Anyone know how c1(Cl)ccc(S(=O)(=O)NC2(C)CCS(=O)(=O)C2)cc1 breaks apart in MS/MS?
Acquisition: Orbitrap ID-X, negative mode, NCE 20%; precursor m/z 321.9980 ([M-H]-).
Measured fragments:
over 30% | 321.9978 [C11H13ClNO4S2-] 78.9853 [CH3O2S-]
5 to 30% | 242.0043 [C10H9ClNO2S-] 189.9728 [C6H5ClNO2S-]
up to 5% | 63.9618 [O2S-]
